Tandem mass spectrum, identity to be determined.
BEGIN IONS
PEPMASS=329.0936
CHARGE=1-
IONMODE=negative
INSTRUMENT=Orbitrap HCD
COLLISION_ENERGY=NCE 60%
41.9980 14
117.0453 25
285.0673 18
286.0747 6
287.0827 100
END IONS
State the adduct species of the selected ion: [M-H]-
Formula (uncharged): C20H14N2O3
Elucidated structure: O=C(C)Nc1ccc2c(c1)C(=O)N(c1ccc3ccccc3c1)C2=O
